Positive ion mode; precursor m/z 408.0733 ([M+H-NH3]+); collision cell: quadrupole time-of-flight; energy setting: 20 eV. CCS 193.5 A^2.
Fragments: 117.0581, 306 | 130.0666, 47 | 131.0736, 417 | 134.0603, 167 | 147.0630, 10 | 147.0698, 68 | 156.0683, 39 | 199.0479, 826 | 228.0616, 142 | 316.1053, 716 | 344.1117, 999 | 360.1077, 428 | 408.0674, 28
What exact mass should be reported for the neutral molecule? 424.0929. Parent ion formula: C17H13F3N5O2S+. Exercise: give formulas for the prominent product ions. 344.1117 C17H13F3N5+. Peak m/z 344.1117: C17H13F3N5+. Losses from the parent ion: O2S (sulfur dioxide) to 344.1117. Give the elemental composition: C17H15F3N6O2S. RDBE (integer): 12. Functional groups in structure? aniline nitrogen, sulfonamide, benzene ring, trifluoromethyl. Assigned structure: NS(=O)(=O)c1ccc2c(c1)CCN2Cc1nnnn1-c1ccc(C(F)(F)F)cc1.
